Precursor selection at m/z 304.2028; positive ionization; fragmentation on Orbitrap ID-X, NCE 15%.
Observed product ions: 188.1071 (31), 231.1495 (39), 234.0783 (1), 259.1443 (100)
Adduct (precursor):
[M+H]+
Neutral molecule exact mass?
303.1947
Formulas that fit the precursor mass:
C10H25N9S (+0.5 ppm), C14H26FN3O3 (-1.0 ppm), C17H25N3O2 (+2.8 ppm), C16H30ClNO2 (-3.2 ppm); 5 CHNOPSFCl formulas within 5 ppm
Formula:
C17H25N3O2
Suggested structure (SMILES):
C1CCC(Cc2ccccc2)N1C(=O)NC(C)C(=O)N(C)C
